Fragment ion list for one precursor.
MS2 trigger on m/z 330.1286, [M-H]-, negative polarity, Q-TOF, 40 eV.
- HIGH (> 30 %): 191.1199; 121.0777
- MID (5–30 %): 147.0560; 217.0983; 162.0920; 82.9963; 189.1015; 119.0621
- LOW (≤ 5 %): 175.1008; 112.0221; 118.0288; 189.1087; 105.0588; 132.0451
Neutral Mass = 331.1354
Fragments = 217.0983 C12H13N2O2-; 191.1199 C11H15N2O-; 189.1015 C11H13N2O-; 162.0920 C10H12NO-; 147.0560 C8H7N2O-; 121.0777 C7H9N2-; 119.0621 C7H7N2-; 82.9963 C4H3S-
Formula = C17H21N3O2S
Smiles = c1ccc(CNC(=O)NCc2cccc(NC(=O)CCC)c2)s1
